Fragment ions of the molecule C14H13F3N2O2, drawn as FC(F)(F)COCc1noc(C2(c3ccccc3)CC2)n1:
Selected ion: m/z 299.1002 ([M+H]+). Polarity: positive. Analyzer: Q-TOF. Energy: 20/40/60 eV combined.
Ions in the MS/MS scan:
strong (>30%): 115.055 117.070
medium (5-30%): 91.055 113.021 299.101
weak (<5%): 83.011 128.062 129.070 145.065 169.089
CCS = 158.1
